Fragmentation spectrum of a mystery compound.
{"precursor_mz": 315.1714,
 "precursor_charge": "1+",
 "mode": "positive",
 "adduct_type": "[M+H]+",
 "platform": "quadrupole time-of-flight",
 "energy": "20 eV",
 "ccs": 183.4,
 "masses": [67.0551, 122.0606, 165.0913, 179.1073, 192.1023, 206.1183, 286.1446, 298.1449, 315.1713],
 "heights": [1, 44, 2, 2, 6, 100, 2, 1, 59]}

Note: [M+H]+ assumed; M = 315.1714 - 1.0073 = 314.1641 Da.
36 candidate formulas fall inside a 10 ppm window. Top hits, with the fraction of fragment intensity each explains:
C15H23FN2O4 -0.2 ppm, 97%
C18H22N2O3 +3.4 ppm, 99%
C13H23ClN6O +6.2 ppm, 98%
C12H23N6O2P +6.7 ppm, 99%
Tied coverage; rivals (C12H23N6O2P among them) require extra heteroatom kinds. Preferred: C18H22N2O3, +3.4 ppm, RDBE 9.
Diagnostic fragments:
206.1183 C12H16NO2+, loss of C6H7NO
192.1023 C11H14NO2+, loss of C7H9NO
122.0606 C7H8NO+, loss of C11H15NO2
Assign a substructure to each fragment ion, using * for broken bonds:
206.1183 *CN1CCc2cc(OC)c(OC)cc2C1
192.1023 *N1CCc2cc(OC)c(OC)cc2C1
122.0606 *Cc1ncc(C2CC2)o1
Pretty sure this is 2-[(5-cyclopropyl-1,3-oxazol-2-yl)methyl]-6,7-dimethoxy-1,2,3,4-tetrahydroisoquinoline, C18H22N2O3, SMILES COc1cc2c(cc1OC)CN(Cc1ncc(C3CC3)o1)CC2.
